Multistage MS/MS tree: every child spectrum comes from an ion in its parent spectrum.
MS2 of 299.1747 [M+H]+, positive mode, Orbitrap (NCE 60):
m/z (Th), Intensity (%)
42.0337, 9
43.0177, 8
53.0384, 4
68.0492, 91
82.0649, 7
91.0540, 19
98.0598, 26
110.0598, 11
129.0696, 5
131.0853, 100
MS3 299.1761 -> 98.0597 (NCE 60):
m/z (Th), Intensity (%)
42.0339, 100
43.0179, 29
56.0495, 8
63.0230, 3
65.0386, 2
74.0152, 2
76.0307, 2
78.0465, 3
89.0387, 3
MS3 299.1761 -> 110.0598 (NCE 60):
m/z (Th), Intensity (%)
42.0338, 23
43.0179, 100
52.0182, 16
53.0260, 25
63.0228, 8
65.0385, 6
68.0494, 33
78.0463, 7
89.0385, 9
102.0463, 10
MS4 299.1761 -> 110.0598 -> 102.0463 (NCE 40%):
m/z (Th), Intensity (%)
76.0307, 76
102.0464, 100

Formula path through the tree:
C18H23N2O2+ -(C13H15NO)-> C5H8NO+
C18H23N2O2+ -(C12H15NO)-> C6H8NO+
1. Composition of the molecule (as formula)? C18H22N2O2
2. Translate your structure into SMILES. C(NC(=O)CC1CCCc2ccccc21)c1c(C)noc1C
